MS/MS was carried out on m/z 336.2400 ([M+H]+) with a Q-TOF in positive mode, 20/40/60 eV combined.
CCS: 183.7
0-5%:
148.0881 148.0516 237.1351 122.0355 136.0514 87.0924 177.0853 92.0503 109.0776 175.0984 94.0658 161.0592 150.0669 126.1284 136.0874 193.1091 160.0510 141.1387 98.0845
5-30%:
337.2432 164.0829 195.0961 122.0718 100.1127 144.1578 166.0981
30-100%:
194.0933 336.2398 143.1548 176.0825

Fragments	194.0933 C9H12N3O2+; 176.0825 C9H10N3O+; 166.0981 C8H12N3O+; 164.0829 C8H10N3O+; 148.0881 C8H10N3+; 143.1548 C8H19N2+; 122.0718 C6H8N3+; 100.1127 C6H14N+
Formula	C17H29N5O2
Rdbe	6
Groups	amide; tertiary amine; piperazine
Smiles	CC(C)C1CN(C)CCN1C(=O)Cc1nnc(C2CCOCC2)[nH]1
Name	1-[4-methyl-2-(propan-2-yl)piperazin-1-yl]-2-[5-(oxan-4-yl)-4H-1,2,4-triazol-3-yl]ethan-1-one
